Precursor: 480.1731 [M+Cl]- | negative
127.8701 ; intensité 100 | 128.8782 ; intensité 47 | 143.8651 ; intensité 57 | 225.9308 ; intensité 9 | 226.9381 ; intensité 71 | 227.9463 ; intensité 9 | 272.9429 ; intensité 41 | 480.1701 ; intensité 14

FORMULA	C23H31N3O4S
PRECURSOR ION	C23H31ClN3O4S-
GROUPS	amide, methoxy, aniline nitrogen, sulfonamide, benzene ring, piperazine
SMILES	COc1ccc(CCC(=O)NCCCS(=O)(=O)N2CCN(c3ccccc3)CC2)cc1
INSTRUMENT	Orbitrap ID-X, MSn scans merged into one pseudo-MS2
COLLISION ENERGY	merged NCE 15/20/40/60
